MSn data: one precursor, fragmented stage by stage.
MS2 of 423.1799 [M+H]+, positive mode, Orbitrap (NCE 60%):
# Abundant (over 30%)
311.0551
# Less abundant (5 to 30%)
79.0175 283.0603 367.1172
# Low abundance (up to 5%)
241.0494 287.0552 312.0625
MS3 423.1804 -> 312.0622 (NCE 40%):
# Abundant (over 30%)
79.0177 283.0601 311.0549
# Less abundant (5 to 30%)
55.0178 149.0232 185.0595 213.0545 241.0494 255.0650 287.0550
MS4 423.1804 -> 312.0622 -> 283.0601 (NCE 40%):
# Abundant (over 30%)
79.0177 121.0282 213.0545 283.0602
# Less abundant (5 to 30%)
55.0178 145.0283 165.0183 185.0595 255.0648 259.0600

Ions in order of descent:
C25H27O6+ -(C8H15)-> C17H12O6+ -(CHO)-> C16H11O5+
Q: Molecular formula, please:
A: C25H26O6
Q: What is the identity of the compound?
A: Epimedokoreanin B
Q: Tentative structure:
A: CC(C)=CCc1cc(-c2cc(=O)c3c(O)cc(O)c(CC=C(C)C)c3o2)cc(O)c1O
